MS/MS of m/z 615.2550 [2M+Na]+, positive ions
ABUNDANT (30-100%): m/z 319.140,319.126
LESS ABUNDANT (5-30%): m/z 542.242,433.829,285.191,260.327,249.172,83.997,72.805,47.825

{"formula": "C15H18F2N2O2", "instrument": "Bruker timsTOF Pro 2", "collision_energy": "60 eV", "ccs": "234.2"}
